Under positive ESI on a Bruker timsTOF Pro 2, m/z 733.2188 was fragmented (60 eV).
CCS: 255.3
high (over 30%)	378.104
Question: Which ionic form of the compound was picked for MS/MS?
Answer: [2M+Na]+
Question: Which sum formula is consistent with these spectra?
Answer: C16H16F3N3O3
